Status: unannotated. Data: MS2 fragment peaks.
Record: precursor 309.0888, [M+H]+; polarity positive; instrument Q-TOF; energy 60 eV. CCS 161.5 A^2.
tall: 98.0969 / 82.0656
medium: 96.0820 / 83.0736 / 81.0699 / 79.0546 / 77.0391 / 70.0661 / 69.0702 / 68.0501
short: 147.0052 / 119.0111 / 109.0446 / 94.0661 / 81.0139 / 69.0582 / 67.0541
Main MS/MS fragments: 98.0969 C6H12N+; 82.0656 C5H8N+; 69.0702 C5H9+
Loss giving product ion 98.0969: C6H4F3NO2S
Elemental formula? C12H15F3N2O2S
rdbe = 5
SMILES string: CC1CNCCC1NS(=O)(=O)c1c(F)cc(F)cc1F
